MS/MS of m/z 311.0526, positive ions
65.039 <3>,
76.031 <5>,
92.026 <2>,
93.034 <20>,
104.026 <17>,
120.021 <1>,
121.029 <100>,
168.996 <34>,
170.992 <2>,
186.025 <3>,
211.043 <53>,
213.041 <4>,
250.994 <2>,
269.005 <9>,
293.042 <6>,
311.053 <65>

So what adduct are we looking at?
[M+H]+
Chemical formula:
C13H14N2O3S2
Main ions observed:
293.042 C13H13N2O2S2+, 269.005 C10H9N2O3S2+, 211.043 C10H11O3S+, 168.996 C7H5O3S+, 104.026 C7H4O+
Please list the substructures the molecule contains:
amide, sulfone, benzene ring, thiazole
Annotation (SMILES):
CC(C)S(=O)(=O)c1ccc(C(=O)Nc2nccs2)cc1
Compound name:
4-(propane-2-sulfonyl)-N-(1,3-thiazol-2-yl)benzamide
Instrument:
Bruker timsTOF Pro 2
Collision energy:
20/40/60 eV combined
Collision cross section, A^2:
176.7
